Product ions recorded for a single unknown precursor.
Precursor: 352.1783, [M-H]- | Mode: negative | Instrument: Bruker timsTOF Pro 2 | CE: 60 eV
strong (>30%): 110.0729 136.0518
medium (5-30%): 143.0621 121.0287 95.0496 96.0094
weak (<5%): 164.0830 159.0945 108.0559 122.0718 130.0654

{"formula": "C19H23N5O2", "smiles": "CCc1cc(NC(=O)CCc2nc(-c3ccc(C(C)C)cc3)no2)[nH]n1"}
